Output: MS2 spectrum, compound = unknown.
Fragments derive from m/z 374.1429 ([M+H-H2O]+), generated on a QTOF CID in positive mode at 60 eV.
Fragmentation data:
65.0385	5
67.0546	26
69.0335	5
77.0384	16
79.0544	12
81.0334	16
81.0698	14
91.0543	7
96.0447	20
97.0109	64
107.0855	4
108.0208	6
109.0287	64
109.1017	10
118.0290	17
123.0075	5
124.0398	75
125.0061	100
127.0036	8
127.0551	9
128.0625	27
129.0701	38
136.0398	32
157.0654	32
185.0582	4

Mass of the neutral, [M+H-H2O]+ basis: 374.1429 + 17.0033 = 391.1462 Da
Accurate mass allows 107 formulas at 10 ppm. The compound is C20H25NO5S (+2.2 ppm, 9 rings plus double bonds).
Candidate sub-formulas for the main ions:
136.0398 C7H6NO2+, loss of C13H18O2S
125.0061 C6H5OS+, loss of C14H19NO3
124.0398 C6H6NO2+, loss of C14H18O2S
118.0290 C7H4NO+, loss of C13H20O3S
109.0287 C6H5O2+, loss of C14H19NO2S
97.0109 C5H5S+, loss of C15H19NO4
96.0447 C5H6NO+, loss of C15H18O3S
77.0384 C6H5+, loss of C14H19NO4S; phenyl
67.0546 C5H7+, loss of C15H17NO4S
Substructures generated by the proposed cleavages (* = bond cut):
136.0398 *CNC(=O)c1occc1C*
109.0287 *Cc1ccoc1C(*)=O
77.0384 *c1ccccc1
What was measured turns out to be O=C(NCC1(O)CCCCCC1)c1occc1CS(=O)(=O)c1ccccc1, i.e. C20H25NO5S.
